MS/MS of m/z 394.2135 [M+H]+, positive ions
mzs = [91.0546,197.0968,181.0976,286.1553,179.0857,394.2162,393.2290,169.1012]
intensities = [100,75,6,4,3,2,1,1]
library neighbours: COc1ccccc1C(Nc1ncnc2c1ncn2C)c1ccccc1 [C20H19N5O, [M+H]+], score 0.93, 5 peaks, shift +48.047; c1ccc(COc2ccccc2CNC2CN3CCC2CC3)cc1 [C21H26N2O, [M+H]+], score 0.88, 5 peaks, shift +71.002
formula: C23H27N3O3
diagnostic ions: 91.0546 = benzyl/tropylium
rdbe: 12
smiles: COc1ccccc1C(NC(=O)N1CCC2(CC1)CNC(=O)C2)c1ccccc1
name: N-[(2-methoxyphenyl)(phenyl)methyl]-3-oxo-2,8-diazaspiro[4.5]decane-8-carboxamide
instrument: Bruker timsTOF Pro 2
collision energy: stepped 20/40/60 eV
ccs: 203.5
